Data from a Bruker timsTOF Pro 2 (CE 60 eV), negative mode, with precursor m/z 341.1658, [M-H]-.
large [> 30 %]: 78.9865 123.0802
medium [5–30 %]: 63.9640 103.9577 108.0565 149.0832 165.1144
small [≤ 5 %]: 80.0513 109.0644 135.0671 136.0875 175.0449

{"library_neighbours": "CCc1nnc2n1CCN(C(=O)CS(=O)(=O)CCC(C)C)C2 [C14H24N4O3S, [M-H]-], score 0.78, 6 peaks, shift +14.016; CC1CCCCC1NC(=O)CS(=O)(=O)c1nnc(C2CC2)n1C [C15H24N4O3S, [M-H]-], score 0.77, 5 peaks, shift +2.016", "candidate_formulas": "C23H22N2O (-0.4 ppm), C15H24ClFN6 (-1.2 ppm), C15H26N4O3S (+1.5 ppm); 45 CHNOPSFCl formulas within 10 ppm", "formula": "C15H26N4O3S", "fragments": "103.9577 C2O3S-; 78.9865 CH3O2S-; 63.9640 O2S-", "smiles": "CC(C)CCS(=O)(=O)CC(=O)N1CCn2c(nnc2C(C)C)C1"}
